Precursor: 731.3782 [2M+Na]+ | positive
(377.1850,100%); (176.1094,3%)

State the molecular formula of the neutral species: C21H26N2O3. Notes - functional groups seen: amide; methoxy; aniline nitrogen; benzene ring; morpholine. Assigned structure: COCc1cccc(C(=O)N(C)Cc2ccccc2N2CCOCC2)c1. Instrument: Bruker timsTOF Pro 2. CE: 60 eV. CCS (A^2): 265.3.
